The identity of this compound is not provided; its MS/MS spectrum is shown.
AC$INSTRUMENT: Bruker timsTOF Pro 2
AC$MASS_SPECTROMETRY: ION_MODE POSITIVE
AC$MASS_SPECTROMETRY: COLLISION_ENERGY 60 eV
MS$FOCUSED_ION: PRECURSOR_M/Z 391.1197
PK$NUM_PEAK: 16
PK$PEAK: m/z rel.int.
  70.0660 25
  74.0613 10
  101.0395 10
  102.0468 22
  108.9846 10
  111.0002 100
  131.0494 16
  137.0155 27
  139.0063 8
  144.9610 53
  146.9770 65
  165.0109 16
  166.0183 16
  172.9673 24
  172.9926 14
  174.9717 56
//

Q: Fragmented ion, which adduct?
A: [M+H]+
Q: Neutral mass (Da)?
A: 390.1113
Q: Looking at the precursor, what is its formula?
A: C17H25Cl2N2O4+
Q: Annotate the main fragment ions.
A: 174.9717 C7H5Cl2O+, 146.9770 C6H5Cl2+, 144.9610 C6H3Cl2+, 137.0155 C8H6Cl+, 111.0002 C6H4Cl+
Q: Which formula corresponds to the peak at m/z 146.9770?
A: C6H5Cl2+
Q: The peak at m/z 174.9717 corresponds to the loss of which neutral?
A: C10H20N2O3
Q: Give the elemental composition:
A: C17H24Cl2N2O4
Q: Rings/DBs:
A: 6
Q: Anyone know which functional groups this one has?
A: alcohol, urea, benzene ring, aryl chloride
Q: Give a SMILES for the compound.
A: CC(C)OC1CC(NC(=O)NCC(O)COc2cccc(Cl)c2Cl)C1
